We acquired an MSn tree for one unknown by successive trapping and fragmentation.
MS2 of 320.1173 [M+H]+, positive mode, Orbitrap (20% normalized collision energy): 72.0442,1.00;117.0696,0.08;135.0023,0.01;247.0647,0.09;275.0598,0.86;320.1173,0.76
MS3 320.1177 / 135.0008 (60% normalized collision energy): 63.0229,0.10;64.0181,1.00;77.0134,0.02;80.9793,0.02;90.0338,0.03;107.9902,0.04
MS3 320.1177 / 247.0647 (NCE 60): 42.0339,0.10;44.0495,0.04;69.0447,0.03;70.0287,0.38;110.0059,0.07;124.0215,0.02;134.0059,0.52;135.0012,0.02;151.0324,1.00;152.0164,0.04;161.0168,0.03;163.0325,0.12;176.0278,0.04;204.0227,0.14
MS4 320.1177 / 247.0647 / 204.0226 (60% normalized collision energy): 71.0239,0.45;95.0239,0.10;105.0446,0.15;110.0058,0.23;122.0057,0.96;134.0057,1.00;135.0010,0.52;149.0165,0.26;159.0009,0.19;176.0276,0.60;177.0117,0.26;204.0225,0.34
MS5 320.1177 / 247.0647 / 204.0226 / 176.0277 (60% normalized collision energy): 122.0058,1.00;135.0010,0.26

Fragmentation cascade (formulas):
C14H18N5O2S+, minus C8H15N3O2 gives C6H3N2S+
C14H18N5O2S+, minus C3H7NO gives C11H11N4OS+, minus C2H5N gives C9H6N3OS+, minus CO gives C8H6N3S+
Assigned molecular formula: C14H17N5O2S. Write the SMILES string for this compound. CN(C)C(=O)N1CCN(C(=O)c2ncnc3ccsc23)CC1.
